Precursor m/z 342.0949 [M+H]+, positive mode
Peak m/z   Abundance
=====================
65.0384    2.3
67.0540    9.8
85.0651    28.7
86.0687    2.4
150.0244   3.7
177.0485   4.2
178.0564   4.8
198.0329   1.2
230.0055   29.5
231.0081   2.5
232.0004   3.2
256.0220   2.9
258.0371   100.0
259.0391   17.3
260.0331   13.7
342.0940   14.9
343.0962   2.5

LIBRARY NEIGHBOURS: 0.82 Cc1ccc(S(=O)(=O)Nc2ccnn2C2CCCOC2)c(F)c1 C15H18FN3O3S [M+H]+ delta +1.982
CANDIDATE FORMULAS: C12H24NO4PS2 (-2.4 ppm), C14H19N3O3S2 (+2.5 ppm), C11H17F2N3O5S (+5.6 ppm); 80 CHNOPSFCl formulas within 10 ppm
FORMULA: C14H19N3O3S2
PRECURSOR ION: C14H20N3O3S2+
FRAGMENTS: 258.0371 C9H12N3O2S2+; 230.0055 C7H8N3O2S2+; 178.0564 C9H10N2S+; 85.0651 C5H9O+; 67.0540 C5H7+
RDBE: 7
SMILES: CCn1c(SCC2CCCO2)nc2cc(S(N)(=O)=O)ccc21
NAME: 1-ethyl-2-{[(oxolan-2-yl)methyl]sulfanyl}-1H-1,3-benzodiazole-5-sulfonamide
INSTRUMENT: Bruker timsTOF Pro 2
COLLISION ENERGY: 40 eV
CCS: 180.3
